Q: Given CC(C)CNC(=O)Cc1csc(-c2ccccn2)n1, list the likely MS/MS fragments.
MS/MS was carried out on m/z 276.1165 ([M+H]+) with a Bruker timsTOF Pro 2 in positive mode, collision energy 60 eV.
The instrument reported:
175.0333	34	C9H7N2S+
131.0613	12
105.0453	100
104.0502	2
78.0346	18	C5H4N+
70.9956	32
Ion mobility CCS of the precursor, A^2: 165.8
